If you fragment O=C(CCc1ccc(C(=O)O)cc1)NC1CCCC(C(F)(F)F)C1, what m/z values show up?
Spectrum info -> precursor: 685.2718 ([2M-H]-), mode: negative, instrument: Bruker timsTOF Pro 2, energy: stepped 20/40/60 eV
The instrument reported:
#peak_mz,Rel. Int.,ion
342.1324,1.00,C17H19F3NO3-
278.1359,0.12,C16H18F2NO-
148.0770,0.10,C9H10NO-
258.1299,0.05,C16H17FNO-
Collision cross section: 251.0
